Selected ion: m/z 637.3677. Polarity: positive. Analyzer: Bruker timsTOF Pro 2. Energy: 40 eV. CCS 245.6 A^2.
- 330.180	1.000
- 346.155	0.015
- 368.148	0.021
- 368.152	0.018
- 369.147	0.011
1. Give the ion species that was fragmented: [2M+Na]+
2. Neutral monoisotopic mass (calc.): 307.1896
3. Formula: C16H25N3O3
